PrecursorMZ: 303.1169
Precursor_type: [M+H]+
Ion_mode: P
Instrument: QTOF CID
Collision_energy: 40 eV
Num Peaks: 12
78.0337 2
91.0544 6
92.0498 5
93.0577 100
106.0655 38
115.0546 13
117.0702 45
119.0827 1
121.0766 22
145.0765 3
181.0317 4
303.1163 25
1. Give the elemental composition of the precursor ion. C16H19N2O2S+
2. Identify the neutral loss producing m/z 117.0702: C7H10N2O2S
3. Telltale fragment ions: 91.0544 = benzyl/tropylium
4. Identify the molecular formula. C16H18N2O2S
5. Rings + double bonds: 9
6. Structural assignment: O=S(=O)(NCCc1cccnc1)c1ccc2c(c1)CCC2
7. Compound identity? N-[2-(pyridin-3-yl)ethyl]-2,3-dihydro-1H-indene-5-sulfonamide
